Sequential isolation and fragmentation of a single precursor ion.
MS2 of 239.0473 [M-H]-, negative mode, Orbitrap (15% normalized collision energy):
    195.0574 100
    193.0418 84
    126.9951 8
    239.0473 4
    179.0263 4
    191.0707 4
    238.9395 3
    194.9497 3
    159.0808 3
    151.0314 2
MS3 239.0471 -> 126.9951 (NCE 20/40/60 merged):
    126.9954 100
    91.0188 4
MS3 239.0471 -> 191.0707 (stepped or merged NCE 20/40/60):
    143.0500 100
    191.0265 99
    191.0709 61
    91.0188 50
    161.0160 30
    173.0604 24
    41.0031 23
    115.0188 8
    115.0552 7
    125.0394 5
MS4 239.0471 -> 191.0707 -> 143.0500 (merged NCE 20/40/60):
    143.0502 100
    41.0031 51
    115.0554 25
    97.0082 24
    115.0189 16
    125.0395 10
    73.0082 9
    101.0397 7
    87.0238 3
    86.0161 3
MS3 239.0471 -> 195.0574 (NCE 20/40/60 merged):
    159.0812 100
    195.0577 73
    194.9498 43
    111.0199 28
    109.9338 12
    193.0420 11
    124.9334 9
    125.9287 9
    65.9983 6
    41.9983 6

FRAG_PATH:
C12H12ClO3- -(CHCl)-> C11H11O3- -(CH4O2)-> C10H7O-
C12H12ClO3- -(CO2)-> C11H12ClO-
{"formula": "C12H13ClO3", "smiles": "C1COCCC1(C(=O)O)c1ccc(Cl)cc1"}
